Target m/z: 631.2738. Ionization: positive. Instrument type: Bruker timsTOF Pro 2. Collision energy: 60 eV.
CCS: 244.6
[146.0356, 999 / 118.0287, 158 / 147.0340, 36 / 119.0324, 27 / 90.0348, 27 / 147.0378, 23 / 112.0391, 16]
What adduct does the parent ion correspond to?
[2M+H]+
So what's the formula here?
C15H17N5O3
What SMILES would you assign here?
CCCN(C(=O)c1ccc2[nH]nnc2c1)C1CC(=O)N(C)C1=O
Which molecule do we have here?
N-(1-methyl-2,5-dioxopyrrolidin-3-yl)-N-propyl-1H-1,2,3-benzotriazole-5-carboxamide
